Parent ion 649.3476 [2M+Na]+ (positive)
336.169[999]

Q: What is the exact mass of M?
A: 313.1790
Q: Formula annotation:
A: C18H23N3O2
Q: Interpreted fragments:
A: 336.169 C18H23N3NaO2+
Q: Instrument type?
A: Bruker timsTOF Pro 2
Q: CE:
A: 40 eV
Q: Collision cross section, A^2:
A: 243.2
